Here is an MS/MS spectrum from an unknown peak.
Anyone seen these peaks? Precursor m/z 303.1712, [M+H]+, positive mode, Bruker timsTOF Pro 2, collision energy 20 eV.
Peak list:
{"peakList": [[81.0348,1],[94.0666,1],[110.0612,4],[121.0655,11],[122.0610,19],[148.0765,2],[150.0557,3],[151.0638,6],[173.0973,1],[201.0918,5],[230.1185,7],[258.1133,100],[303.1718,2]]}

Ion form [M+H]+; neutral M computed as 303.1712 - 1.0073 = 302.1639.
Of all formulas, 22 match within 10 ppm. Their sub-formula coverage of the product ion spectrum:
C10H22N8OS +0.6 ppm, 99%
C17H22N2O3 +2.9 ppm, 100%
C11H23N6O2P +6.3 ppm, 100%
C10H19FN8O2 +8.0 ppm, 100%
Tied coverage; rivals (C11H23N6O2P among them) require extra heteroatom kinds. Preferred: C17H22N2O3, +2.9 ppm, RDBE 8.
How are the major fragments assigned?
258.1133 C15H16NO3+, loss of dimethylamine or ethylamine (C2H7N)
230.1185 C14H16NO2+, loss of C3H7NO
151.0638 C8H9NO2+, loss of C9H14NO
122.0610 C7H8NO+, loss of C10H15NO2
121.0655 C8H9O+, loss of C9H14N2O2
110.0612 C6H8NO+, loss of C11H15NO2
Substructures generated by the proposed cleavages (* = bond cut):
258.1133 *C(CNC(=O)COc1ccc(C)cc1)c1ccco1
151.0638 *CC(=O)NCC(*)c1ccco1
122.0610 *C(c1ccco1)N(C)C
121.0655 *COc1ccc(C)cc1
Solution: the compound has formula C17H22N2O3 and SMILES C(NC(=O)COc1ccc(C)cc1)C(c1ccco1)N(C)C.
